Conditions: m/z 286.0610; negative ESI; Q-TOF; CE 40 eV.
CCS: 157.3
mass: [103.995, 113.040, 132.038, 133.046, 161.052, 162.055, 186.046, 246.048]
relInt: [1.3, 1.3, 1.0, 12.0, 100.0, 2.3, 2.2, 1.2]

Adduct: [M-H]-
Formula: C12H9F4N3O
Smiles: O=C(NCC(F)(F)F)c1c[nH]nc1-c1ccc(F)cc1
